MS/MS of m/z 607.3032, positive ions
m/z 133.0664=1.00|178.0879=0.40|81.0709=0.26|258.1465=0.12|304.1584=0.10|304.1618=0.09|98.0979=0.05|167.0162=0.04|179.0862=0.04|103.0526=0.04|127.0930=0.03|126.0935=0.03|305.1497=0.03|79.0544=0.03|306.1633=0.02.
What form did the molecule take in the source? [2M+H]+
Write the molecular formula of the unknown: C17H21NO4
Which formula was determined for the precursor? C34H43N2O8+
Write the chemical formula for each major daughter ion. 304.1584 C17H22NO4+, 178.0879 C10H12NO2+, 133.0664 C9H9O+, 98.0979 C6H12N+, 81.0709 C6H9+
Suggested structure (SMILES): O=C(Cc1ccc2c(c1)CCO2)NC1CCC(C(=O)O)CC1
Instrument: Bruker timsTOF Pro 2
CE: 60 eV
CCS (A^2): 263.4
